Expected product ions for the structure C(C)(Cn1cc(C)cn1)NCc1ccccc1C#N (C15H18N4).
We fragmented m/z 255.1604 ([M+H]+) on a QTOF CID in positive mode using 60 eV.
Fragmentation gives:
89.0387/54 [C7H5+] 95.0604/8 [C5H7N2+] 104.0501/5 [C7H6N+] 116.0497/100 [C8H6N+] 130.0658/6 [C9H8N+] 133.0768/6 [C8H9N2+] 157.0765/9 [C10H9N2+]
